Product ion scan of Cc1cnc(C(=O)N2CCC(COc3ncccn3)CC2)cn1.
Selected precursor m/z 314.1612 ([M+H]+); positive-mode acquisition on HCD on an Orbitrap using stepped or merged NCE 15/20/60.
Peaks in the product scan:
> 66.0338,5
> 81.0698,3
> 97.0396,5
> 98.0965,2
> 111.0554,69
> 139.0504,17
> 218.1287,100
> 314.1605,3
